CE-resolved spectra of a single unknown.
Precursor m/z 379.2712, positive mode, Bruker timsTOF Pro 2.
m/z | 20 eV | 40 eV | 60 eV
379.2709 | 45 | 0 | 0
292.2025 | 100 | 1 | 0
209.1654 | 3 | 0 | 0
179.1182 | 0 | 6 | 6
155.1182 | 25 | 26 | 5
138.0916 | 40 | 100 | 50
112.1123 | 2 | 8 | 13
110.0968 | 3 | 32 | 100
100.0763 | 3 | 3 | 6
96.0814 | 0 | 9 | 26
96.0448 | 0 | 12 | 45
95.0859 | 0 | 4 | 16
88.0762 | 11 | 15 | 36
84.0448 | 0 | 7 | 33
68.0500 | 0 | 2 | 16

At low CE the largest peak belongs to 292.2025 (C16H26N3O2+); by high CE, 110.0968 (C7H12N+) is largest.
- Adduct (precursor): [M+H]+
- What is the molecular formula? C20H34N4O3
- Annotated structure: CCC1(N2CCOCC2)CCN(C(=O)NC2CC(=O)N(C3CC3C)C2)CC1
